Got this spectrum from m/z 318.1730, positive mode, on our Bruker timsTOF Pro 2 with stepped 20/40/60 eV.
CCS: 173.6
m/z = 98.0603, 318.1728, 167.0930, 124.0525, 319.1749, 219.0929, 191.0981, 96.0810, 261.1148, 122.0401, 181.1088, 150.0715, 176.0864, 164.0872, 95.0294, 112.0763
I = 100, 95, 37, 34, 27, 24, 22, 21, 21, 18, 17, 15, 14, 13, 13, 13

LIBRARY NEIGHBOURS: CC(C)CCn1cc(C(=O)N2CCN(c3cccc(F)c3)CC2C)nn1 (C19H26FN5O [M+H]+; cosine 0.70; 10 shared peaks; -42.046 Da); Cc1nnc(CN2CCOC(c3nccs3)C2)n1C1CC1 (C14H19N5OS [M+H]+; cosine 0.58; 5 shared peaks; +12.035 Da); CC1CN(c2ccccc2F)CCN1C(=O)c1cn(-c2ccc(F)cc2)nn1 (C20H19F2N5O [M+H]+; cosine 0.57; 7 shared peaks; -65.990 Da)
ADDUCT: [M+H]+
CANDIDATE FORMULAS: C8H22ClF2N9 (+0.8 ppm), C16H20FN5O (+1.7 ppm), C12H25F2NO6 (+2.3 ppm), C17H29Cl2N (-6.2 ppm); 24 CHNOPSFCl formulas within 10 ppm
FORMULA: C16H20FN5O
FRAGMENTS: 219.0929 C12H12FN2O+; 191.0981 C11H12FN2+; 167.0930 C7H11N4O+; 124.0525 C5H6N3O+; 98.0603 C5H8NO+
NAME: 1-(1,5-dimethyl-1H-1,2,3-triazole-4-carbonyl)-4-(3-fluorophenyl)-2-methylpiperazine
SMILES: Cc1c(C(=O)N2CCN(c3cccc(F)c3)CC2C)nnn1C
